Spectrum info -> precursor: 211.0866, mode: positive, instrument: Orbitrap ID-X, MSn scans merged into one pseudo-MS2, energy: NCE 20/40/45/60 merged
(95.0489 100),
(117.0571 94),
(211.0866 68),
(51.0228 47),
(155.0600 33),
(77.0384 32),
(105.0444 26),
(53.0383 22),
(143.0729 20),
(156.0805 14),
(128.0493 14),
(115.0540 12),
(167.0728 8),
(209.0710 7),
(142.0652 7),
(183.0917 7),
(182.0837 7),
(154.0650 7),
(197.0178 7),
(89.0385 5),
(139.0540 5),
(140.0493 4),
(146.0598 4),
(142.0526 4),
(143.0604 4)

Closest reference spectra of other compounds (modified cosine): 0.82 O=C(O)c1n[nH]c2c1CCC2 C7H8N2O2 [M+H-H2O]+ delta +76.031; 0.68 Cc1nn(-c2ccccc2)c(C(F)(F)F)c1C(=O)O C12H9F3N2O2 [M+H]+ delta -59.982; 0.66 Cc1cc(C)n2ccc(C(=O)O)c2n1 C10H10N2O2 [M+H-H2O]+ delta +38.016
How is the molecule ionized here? [M+H-H2O]+
Molecular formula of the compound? C13H12N2O2
Can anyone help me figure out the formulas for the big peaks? 183.0917 C12H11N2+; 167.0728 C12H9N+; 155.0600 C10H7N2+; 105.0444 C6H5N2+; 77.0384 C6H5+
Neutral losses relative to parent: CO (carbon monoxide) to 183.0917
Structural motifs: carboxylic acid; benzene ring; pyrazole
Top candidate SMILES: c1cccc(-n2nc(C(=O)O)c3c2CCC3)c1
